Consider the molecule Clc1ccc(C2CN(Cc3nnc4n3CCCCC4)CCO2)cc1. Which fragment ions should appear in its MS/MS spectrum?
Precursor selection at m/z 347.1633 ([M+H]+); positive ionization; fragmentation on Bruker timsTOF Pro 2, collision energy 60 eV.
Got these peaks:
103.0546 68 C8H7+
125.0156 100 C7H6Cl+
130.0654 91 C9H8N+
138.1030 53 C7H12N3+
139.0311 34 C8H8Cl+
145.0887 33 C10H11N+
180.0579 38 C10H11ClN+
Collision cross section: 185.8
